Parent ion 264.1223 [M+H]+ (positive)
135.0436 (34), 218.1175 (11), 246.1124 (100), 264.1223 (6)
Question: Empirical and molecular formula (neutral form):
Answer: C14H17NO4
Question: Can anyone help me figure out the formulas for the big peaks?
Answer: 246.1124 C14H16NO3+; 218.1175 C13H16NO2+; 135.0436 C8H7O2+
Question: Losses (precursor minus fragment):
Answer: H2O (water) to 246.1124, CH2O2 (formic acid (or H2O + CO)) to 218.1175
Question: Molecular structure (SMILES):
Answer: O=C(NCC1(C(=O)O)CCC1)c1ccc(CO)cc1
Question: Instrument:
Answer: Orbitrap ID-X
Question: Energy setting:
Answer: 15% (normalized)
